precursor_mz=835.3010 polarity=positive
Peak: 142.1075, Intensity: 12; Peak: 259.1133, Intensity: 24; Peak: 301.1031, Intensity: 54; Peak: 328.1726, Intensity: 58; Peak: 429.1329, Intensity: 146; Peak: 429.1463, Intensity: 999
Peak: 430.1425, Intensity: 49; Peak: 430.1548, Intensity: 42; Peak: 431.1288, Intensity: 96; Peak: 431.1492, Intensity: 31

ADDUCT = [2M+Na]+
NEUTRAL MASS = 406.1562
FORMULA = C20H26N2O5S
PRECURSOR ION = C40H52N4NaO10S2+
SMILES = CS(=O)(=O)CC1(CC(=O)N2CCC3(CC2)CNC(=O)c2ccccc2O3)CC1
INSTRUMENT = Bruker timsTOF Pro 2
COLLISION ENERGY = 60 eV
CCS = 275.4
